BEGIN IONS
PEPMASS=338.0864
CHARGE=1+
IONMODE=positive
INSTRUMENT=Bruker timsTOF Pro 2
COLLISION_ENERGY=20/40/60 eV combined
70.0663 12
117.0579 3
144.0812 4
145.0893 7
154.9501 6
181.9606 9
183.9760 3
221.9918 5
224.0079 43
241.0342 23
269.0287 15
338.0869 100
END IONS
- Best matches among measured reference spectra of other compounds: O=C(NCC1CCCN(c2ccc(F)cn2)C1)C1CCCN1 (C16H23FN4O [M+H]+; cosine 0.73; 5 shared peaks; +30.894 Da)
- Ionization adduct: [M+H]+
- Determine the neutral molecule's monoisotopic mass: 337.0790
- What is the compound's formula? C15H20BrN3O
- Write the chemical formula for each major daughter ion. 269.0287 C11H14BrN2O+, 241.0342 C10H14BrN2+, 224.0079 C10H11BrN+, 181.9606 C7H5BrN+, 70.0663 C4H8N+
- SMILES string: O=C(NC1CCN(c2ccccc2Br)C1)C1CCCN1
- Proposed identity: N-[1-(2-bromophenyl)pyrrolidin-3-yl]pyrrolidine-2-carboxamide
